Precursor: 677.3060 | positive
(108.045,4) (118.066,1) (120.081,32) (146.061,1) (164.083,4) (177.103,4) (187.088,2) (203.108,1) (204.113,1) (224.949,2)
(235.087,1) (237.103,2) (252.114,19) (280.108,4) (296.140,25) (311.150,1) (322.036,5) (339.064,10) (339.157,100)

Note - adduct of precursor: [2M+H]+. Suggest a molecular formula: C17H18N6O2. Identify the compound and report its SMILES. Cc1nnnn1C(Cc1ccccc1)C(=O)NCc1cccc(=O)[nH]1. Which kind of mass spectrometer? Bruker timsTOF Pro 2. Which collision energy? 20/40/60 eV combined. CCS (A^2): 247.0.
